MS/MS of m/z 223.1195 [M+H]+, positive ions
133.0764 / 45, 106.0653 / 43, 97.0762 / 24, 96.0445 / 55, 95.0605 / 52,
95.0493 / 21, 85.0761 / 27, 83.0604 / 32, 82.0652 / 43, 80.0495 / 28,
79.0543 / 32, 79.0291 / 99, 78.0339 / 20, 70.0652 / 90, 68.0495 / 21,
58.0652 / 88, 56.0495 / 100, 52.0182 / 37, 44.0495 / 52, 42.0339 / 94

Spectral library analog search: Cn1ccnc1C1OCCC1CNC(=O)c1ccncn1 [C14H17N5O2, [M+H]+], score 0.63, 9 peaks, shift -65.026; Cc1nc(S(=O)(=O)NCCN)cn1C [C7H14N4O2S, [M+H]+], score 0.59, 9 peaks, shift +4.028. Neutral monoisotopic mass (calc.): 222.1117. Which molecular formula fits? C10H14N4O2. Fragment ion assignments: 79.0291 C4H3N2+; 70.0652 C4H8N+; 58.0652 C3H8N+; 56.0495 C3H6N+; 42.0339 C2H4N+. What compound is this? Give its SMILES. CN1CCN(c2ccc(C(=O)O)nn2)CC1. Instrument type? Orbitrap ID-X. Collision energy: NCE 60%.
